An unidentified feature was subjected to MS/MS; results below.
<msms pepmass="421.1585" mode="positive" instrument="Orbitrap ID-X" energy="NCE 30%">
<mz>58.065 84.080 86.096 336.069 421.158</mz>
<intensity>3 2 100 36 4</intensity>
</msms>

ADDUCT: [M+H]+
PRECURSOR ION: C24H25N2O3S+
FORMULA: C24H24N2O3S
GROUPS: phenol; tertiary amine; benzene ring; piperidine; thiazole
SMILES: CCc1cc2c(=O)c(-c3nc4ccccc4s3)coc2c(CN2CCCCC2)c1O
NAME: SZL P1-41
